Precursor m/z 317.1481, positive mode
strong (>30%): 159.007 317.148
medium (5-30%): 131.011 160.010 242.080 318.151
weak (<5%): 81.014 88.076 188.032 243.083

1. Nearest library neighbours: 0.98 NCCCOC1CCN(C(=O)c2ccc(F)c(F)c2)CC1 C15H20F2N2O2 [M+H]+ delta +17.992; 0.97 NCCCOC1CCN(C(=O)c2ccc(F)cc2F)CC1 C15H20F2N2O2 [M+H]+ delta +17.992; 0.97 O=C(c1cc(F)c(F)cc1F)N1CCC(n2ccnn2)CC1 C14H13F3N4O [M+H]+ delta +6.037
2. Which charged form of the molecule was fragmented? [M+H]+
3. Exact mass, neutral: 316.1399
4. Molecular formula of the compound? C15H19F3N2O2
5. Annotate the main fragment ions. 242.080 C12H11F3NO+, 188.032 C8H5F3NO+, 159.007 C7H2F3O+, 131.011 C6H2F3+
6. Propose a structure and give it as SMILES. NCCCOC1CCN(C(=O)c2ccc(F)c(F)c2F)CC1
7. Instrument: Bruker timsTOF Pro 2
8. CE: 20/40/60 eV combined
9. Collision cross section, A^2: 166.0
